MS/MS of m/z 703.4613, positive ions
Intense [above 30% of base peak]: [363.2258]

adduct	[2M+Na]+
formula	C18H32N2O4
fragments	363.2258 C18H32N2NaO4+
instrument	Bruker timsTOF Pro 2
collision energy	60 eV
ccs	268.2
